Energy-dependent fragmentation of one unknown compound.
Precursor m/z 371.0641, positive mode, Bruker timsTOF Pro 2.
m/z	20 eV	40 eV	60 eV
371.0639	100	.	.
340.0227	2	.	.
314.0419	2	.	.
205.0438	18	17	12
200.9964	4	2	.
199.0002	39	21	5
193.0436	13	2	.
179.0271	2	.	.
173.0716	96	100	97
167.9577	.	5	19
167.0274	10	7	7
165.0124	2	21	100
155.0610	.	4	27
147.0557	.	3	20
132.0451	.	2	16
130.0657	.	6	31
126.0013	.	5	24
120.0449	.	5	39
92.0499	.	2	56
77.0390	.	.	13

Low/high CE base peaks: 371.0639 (C17H15N4O2S2+) / 165.0124 (C7H5N2OS+).
ADDUCT: [M+H]+
FRAGMENTS: 205.0438 C10H9N2OS+, 199.0002 C7H7N2OS2+, 193.0436 C9H9N2OS+, 173.0716 C10H9N2O+, 167.9577 C6H2NOS2+, 167.0274 C7H7N2OS+, 165.0124 C7H5N2OS+, 155.0610 C10H7N2+
FORMULA: C17H14N4O2S2
SMILES: n1(C)c(SC(C)c2nc3ccccc3c(=O)[nH]2)nc2ccsc2c1=O
NAME: 2-[1-({3-methyl-4-oxo-3H,4H-thieno[3,2-d]pyrimidin-2-yl}sulfanyl)ethyl]-3,4-dihydroquinazolin-4-one
